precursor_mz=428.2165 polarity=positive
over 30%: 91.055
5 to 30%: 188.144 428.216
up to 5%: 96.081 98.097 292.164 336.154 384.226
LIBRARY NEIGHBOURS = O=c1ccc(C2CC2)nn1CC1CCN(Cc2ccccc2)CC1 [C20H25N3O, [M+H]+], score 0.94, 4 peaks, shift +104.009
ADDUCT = [M+H]+
CANDIDATE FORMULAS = C16H26FN9O4 (+0.1 ppm), C21H28F3N3O3 (+2.2 ppm), C19H36F2NO3PS (-6.9 ppm), C13H30ClN9O5 (+7.9 ppm), C21H26FN7O2 (-9.3 ppm); 98 CHNOPSFCl formulas within 10 ppm
FORMULA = C21H28F3N3O3
PRECURSOR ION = C21H29F3N3O3+
NEUTRAL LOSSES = C7H8 (toluene) to 336.154
SMILES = C1(CN2CCN(C(=O)CC(F)(F)F)CC2)CCN(C(=O)OCc2ccccc2)CC1
NAME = benzyl 4-{[4-(3,3,3-trifluoropropanoyl)piperazin-1-yl]methyl}piperidine-1-carboxylate
INSTRUMENT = Bruker timsTOF Pro 2
COLLISION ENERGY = stepped 20/40/60 eV
CCS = 190.6
